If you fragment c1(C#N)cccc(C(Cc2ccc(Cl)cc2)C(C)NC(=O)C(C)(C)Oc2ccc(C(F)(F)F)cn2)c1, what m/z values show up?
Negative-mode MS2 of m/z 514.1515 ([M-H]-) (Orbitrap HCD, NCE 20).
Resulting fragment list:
≤ 5 %: [351.125	478.070	514.148]
5–30 %: [240.058	428.112	476.068]
> 30 %: [162.017]
